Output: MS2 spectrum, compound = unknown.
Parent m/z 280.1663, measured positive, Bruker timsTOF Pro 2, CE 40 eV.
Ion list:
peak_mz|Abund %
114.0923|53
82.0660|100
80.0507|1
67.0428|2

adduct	[M+H]+
formula	C14H21N3O3
smiles	COc1cc(CNC(=O)C2CC(OC)CN2C)ccn1
name	(2S,4S)-4-methoxy-N-[(2-methoxypyridin-4-yl)methyl]-1-methylpyrrolidine-2-carboxamide
